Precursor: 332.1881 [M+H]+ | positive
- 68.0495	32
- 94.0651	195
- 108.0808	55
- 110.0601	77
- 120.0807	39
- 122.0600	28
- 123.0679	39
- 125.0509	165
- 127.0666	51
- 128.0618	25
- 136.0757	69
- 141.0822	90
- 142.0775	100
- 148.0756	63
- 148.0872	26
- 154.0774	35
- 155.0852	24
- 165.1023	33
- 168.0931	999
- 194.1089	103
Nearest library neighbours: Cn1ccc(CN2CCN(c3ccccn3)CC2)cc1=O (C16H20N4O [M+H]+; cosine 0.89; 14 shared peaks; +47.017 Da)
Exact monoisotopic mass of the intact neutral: 331.1808
Formula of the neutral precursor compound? C17H22FN5O
Precursor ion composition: C17H23FN5O+
Determine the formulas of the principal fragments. 194.1089 C10H13FN3+; 168.0931 C8H11FN3+; 148.0756 C9H10NO+; 142.0775 C6H9FN3+; 136.0757 C8H10NO+; 125.0509 C6H6FN2+; 110.0601 C6H8NO+; 94.0651 C6H8N+
Calculate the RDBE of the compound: 9
Which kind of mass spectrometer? Orbitrap ID-X
Energy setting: NCE 60%
